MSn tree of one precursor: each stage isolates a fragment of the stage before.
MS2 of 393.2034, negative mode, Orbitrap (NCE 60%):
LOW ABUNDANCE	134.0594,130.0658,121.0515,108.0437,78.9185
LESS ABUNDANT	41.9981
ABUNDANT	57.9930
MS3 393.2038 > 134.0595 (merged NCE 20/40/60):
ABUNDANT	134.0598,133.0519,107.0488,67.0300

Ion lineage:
C21H25N6O2- -(C15H19N2O2)-> C6H6N4-
How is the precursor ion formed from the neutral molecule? [M-H]-. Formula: C21H26N6O2. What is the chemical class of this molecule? Organoheterocyclic compounds > Indoles and derivatives > N-alkylindoles. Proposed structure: Cn1cc(CNCC2CCN(c3ncc(C(=O)NO)cn3)CC2)c2ccccc21. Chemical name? Quisinostat.
